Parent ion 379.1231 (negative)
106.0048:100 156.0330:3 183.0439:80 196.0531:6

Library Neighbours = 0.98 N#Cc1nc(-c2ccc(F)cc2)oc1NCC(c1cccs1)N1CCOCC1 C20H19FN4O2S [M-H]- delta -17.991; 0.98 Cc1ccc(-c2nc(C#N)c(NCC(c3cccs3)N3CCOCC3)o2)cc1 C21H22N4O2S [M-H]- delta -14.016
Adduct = [M-H]-
Neutral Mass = 380.1307
Candidate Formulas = C20H20N4O2S (-0.8 ppm), C18H14F2N8 (-1.5 ppm), C11H19F2N8O3P (+4.7 ppm), C23H24OS2 (+9.3 ppm); 132 CHNOPSFCl formulas within 10 ppm
Formula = C20H20N4O2S
Fragments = 196.0531 C11H6N3O-; 156.0330 C9H4N2O-; 106.0048 C4N3O-
Smiles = c1(NCC(c2cccs2)N2CCOCC2)oc(-c2ccccc2)nc1C#N
Instrument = Bruker timsTOF Pro 2
Collision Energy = 60 eV
Ccs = 196.7
